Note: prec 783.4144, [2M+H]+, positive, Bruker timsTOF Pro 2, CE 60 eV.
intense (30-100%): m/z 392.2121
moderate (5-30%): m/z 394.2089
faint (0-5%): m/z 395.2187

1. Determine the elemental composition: C19H29N5O2S
